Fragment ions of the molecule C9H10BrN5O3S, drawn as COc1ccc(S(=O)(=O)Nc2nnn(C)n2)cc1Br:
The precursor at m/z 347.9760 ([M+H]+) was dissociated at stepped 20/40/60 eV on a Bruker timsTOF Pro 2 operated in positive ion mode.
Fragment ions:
232.927 100 C7H6BrO2S+
347.976 73 C9H11BrN5O3S+
185.968 32
170.945 14 C6H4BrO+
154.950 14 C6H4Br+
169.937 11
184.960 11 C7H6BrO+
200.955 10
142.950 10 C5H4Br+
248.922 9 C7H6BrO3S+
78.048 6 C6H6+
162.008 6 C2H4N5O2S+
204.931 4 C6H6BrOS+
107.013 3
186.975 3 C7H8BrO+
99.055 3
76.032 2 C6H4+
